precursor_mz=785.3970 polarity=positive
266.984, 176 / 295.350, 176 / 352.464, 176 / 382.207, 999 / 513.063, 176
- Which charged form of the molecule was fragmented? [2M+Na]+
- Which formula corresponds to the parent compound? C22H27N3O3
- Instrument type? Bruker timsTOF Pro 2
- Collision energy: 60 eV
- Collision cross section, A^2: 271.7
